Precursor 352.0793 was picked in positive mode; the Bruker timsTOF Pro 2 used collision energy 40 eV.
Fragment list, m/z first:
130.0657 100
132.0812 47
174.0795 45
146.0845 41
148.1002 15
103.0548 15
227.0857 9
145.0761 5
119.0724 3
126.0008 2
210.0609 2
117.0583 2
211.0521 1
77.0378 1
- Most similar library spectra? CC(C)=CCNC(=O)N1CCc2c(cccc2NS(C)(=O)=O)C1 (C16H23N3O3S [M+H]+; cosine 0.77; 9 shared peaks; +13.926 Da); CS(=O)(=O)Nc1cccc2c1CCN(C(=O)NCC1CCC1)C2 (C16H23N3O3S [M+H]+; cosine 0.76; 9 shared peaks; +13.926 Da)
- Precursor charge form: [M+H]+
- Which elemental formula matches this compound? C15H17N3O3S2
- Formula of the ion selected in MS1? C15H18N3O3S2+
- What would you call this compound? 5-methanesulfonamido-N-(thiophen-3-yl)-1,2,3,4-tetrahydroisoquinoline-2-carboxamide
- Propose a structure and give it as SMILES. c1(NS(C)(=O)=O)cccc2c1CCN(C(=O)Nc1ccsc1)C2
